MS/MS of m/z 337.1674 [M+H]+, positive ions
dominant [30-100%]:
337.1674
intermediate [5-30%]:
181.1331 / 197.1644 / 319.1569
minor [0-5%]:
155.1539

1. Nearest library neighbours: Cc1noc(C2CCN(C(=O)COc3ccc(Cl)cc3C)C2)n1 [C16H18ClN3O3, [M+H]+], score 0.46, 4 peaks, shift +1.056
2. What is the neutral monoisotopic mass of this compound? 336.1605
3. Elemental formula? C18H25ClN2O2
4. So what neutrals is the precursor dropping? H2O (water) to 319.1569
5. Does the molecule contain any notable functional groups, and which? amide; alcohol; tertiary amine; benzene ring; pyrrolidine; aryl chloride
6. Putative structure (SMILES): CN1CCCC1C1CCCN1C(=O)CC(O)c1ccc(Cl)cc1
7. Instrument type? Orbitrap ID-X
8. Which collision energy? NCE 20%
